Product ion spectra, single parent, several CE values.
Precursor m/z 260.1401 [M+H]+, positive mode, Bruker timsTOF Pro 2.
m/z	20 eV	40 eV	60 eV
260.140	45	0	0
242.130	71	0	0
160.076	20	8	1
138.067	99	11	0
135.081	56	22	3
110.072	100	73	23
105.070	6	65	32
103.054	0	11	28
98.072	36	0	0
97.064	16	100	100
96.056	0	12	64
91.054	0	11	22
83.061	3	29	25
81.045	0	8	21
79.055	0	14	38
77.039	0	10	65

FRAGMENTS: 242.130 C14H16N3O+, 160.076 C10H10NO+, 138.067 C6H8N3O+, 135.081 C9H11O+, 110.072 C5H8N3+, 105.070 C8H9+, 103.054 C8H7+, 98.072 C4H8N3+
FORMULA: C14H17N3O2
SMILES: c1c(C)cc(C)cc1OCC(=O)Nc1cc(C)n[nH]1
